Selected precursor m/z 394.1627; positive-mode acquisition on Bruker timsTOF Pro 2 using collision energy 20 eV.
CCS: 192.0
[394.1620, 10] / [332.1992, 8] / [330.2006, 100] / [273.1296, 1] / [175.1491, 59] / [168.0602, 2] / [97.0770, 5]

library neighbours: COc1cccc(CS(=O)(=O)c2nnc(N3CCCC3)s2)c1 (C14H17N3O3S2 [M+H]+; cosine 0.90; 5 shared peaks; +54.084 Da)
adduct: [M+H]+
formula: C19H27N3O2S2
precursor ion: C19H28N3O2S2+
fragments: 175.1491 C13H19+
name: 2-[(4-tert-butyl-2,6-dimethylphenyl)methanesulfonyl]-5-(pyrrolidin-1-yl)-1,3,4-thiadiazole
smiles: c1(CS(=O)(=O)c2nnc(N3CCCC3)s2)c(C)cc(C(C)(C)C)cc1C
